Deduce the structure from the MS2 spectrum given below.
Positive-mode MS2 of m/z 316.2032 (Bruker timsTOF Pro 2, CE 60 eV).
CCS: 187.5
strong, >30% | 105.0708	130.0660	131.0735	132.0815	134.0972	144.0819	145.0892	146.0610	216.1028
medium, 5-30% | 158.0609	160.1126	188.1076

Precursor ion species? [M+H]+
From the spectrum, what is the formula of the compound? C18H25N3O2
Structure, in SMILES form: Cc1ccc(N2CCC(C(=O)N(C)C3CCNC3)C2=O)cc1C
